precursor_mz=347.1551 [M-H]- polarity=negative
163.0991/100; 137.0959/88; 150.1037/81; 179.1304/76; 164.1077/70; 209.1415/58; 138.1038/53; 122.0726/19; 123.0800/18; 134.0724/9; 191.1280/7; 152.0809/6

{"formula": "C17H24N4O2S", "smiles": "CC(C)(C)c1n[nH]c(C2CN(C(=O)CCc3cccs3)CCO2)n1", "instrument": "Bruker timsTOF Pro 2", "collision_energy": "60 eV", "ccs": "185.6"}
